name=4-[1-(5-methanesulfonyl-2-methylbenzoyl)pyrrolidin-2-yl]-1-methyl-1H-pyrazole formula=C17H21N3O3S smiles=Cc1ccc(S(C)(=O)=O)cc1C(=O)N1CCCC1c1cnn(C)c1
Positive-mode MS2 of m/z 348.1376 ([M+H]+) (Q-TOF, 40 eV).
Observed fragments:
dominant [above 30% of base peak]: 197.027
intermediate [5-30%]: 107.049, 169.032, 199.024
minor [below 5%]: 135.092
CCS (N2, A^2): 172.9
